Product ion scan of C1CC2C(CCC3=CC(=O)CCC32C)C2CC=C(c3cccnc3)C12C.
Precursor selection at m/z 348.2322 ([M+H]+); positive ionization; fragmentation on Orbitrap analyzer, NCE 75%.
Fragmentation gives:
TALL, over 30%: 156.081 / 158.096 / 157.089 | MEDIUM, 5 to 30%: 332.201 / 170.097 / 348.232 / 184.112 / 143.073
